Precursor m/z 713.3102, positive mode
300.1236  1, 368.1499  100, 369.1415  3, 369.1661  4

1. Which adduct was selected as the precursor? [2M+Na]+
2. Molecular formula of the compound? C17H20FN5O2
3. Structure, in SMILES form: Cc1ccc(F)c(N2CCCC(NC(=O)CCn3cncn3)C2=O)c1
4. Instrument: Bruker timsTOF Pro 2
5. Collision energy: 20/40/60 eV combined
6. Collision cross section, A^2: 246.5
